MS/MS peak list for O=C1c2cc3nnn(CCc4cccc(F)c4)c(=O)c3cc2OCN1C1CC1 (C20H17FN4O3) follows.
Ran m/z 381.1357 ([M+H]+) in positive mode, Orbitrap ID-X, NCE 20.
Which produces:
peak_mz|rel. int.|Ion
70.0648|100|C4H8N+
381.1361|57|C20H18FN4O3+
123.0600|19|C8H8F+
330.0885|9|C19H12N3O3+
312.0785|5|C16H11FN3O3+
231.0765|3|
259.0826|3|C12H11N4O3+
284.0724|2|
